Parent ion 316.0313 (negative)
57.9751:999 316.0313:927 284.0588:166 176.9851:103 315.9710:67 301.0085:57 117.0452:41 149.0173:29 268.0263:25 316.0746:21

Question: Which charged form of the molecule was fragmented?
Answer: [M-H]-
Question: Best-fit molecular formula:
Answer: C15H12ClN3OS
Question: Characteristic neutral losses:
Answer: CH3 (a methyl radical) to 301.0085
Question: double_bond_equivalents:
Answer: 11
Question: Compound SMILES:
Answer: COc1ccc(Cl)cc1-c1n[nH]c(=S)n1-c1ccccc1
Question: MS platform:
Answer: Orbitrap ID-X
Question: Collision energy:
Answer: merged NCE 20/30/60
